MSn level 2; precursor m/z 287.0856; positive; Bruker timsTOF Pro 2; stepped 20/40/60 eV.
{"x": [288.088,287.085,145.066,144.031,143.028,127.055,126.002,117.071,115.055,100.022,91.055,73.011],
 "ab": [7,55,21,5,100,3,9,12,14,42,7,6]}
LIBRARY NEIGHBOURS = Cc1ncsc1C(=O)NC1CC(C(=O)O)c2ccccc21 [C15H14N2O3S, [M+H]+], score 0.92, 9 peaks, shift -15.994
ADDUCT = [M+H]+
FORMULA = C15H14N2O2S
FRAGMENTS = 145.066 C10H9O+; 143.028 C5H7N2OS+; 126.002 C5H4NOS+; 117.071 C9H9+; 115.055 C9H7+; 100.022 C4H6NS+; 91.055 C7H7+
GROUPS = amide, benzene ring, furan, thiazole
SMILES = Cc1ncsc1C(=O)NC(C)c1cc2ccccc2o1
